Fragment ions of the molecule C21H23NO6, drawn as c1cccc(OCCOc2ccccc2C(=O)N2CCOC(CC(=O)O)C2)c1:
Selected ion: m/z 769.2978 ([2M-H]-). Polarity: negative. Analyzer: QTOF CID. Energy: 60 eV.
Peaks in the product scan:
dominant: 93.0354 [C6H5O-]. intermediate: 137.0237 [C7H5O3-]; 163.0394 [C9H7O3-]; 257.0819 [C15H13O4-]; 384.1442 [C21H22NO6-]. minor: 172.0762 [C11H10NO-]; 202.0868 [C12H12NO2-]; 290.1054 [C15H16NO5-].
CCS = 269.1
